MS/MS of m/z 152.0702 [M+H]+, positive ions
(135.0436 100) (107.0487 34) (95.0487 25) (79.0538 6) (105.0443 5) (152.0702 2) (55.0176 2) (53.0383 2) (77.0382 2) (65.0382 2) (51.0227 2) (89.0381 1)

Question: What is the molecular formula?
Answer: C8H9NO2
Question: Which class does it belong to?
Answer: Benzenoids > Benzene and substituted derivatives > Benzoic acids and derivatives
Question: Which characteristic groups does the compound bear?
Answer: carboxylic acid, primary amine, benzene ring
Question: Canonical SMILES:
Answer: c1(C(=O)O)ccc(CN)cc1
Question: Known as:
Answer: 4-(Aminomethyl)benzoic acid
Question: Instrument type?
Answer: Orbitrap ID-X
Question: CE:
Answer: stepped or merged NCE 15/20/60
